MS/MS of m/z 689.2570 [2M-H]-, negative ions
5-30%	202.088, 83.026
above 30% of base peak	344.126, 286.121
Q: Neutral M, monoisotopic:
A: 345.1325
Q: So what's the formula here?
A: C17H19N3O5
Q: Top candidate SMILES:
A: Cc1nc(C2(NC(=O)c3ccc(OCC(=O)O)cc3)CCCC2)no1
Q: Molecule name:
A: 2-(4-{[1-(5-methyl-1,2,4-oxadiazol-3-yl)cyclopentyl]carbamoyl}phenoxy)acetic acid
Q: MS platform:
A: Bruker timsTOF Pro 2
Q: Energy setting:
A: stepped 20/40/60 eV
Q: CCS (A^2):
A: 246.8
